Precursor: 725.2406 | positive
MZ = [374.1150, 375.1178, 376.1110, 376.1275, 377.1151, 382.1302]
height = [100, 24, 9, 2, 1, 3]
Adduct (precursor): [2M+Na]+. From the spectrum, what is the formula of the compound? C16H21N3O4S. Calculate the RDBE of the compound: 8. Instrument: Bruker timsTOF Pro 2. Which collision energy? 60 eV. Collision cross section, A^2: 252.5.
